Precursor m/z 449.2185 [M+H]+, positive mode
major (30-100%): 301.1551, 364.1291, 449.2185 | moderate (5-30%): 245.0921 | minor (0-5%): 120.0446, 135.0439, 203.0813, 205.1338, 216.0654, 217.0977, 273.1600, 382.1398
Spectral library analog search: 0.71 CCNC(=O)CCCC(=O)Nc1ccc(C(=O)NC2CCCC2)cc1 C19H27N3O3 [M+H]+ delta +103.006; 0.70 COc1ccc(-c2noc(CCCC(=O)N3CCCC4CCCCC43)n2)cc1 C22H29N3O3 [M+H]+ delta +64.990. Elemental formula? C25H28N4O4. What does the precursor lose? C5H11N (piperidine) to 364.1291. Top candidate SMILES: COc1ccccc1-c1noc(CCCC(=O)Nc2ccc(C(=O)N3CCCCC3)cc2)n1. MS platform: Orbitrap ID-X. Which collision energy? NCE 20.
